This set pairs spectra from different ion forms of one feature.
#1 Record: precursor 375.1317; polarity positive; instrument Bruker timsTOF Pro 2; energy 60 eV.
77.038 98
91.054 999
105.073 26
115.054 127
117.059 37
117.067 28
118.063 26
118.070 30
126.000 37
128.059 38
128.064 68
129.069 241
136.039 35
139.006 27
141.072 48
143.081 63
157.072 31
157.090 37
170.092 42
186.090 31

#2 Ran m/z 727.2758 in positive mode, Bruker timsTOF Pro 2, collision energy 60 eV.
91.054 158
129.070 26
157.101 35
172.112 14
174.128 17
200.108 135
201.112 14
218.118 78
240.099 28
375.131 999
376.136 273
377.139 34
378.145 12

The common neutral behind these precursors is 352.1425 from 375.1317 as [M+Na]+; 352.1433 from 727.2758 as [2M+Na]+.
Question: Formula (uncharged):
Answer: C20H20N2O4
Question: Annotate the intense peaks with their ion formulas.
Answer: from the [M+Na]+ precursor, 129.069 C10H9+, 128.064 C10H8+, 115.054 C9H7+, 91.054 C7H7+, 77.038 C6H5+
Question: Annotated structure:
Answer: O=C(c1cc(-c2ccco2)on1)N1CCCC(CO)(c2ccccc2)C1
